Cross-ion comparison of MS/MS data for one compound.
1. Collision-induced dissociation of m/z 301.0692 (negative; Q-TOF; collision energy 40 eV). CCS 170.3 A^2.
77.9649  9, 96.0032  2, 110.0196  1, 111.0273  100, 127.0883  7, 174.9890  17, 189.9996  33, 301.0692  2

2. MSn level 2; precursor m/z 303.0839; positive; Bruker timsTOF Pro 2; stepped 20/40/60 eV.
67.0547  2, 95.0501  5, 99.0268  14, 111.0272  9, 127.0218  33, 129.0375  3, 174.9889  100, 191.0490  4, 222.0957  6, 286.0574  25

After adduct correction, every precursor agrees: 302.0765 from 301.0692 as [M-H]-; 302.0766 from 303.0839 as [M+H]+.
Q: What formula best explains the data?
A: C12H18N2O3S2
Q: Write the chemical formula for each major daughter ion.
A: from the [M-H]- precursor, 189.9996 C6H8NO2S2-, 174.9890 C6H7O2S2-, 127.0883 C6H11N2O-, 111.0273 C6H7S-, 77.9649 NO2S-
Q: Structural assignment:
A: Cc1cc(S(=O)(=O)NC2CCCC2C(N)=O)sc1C
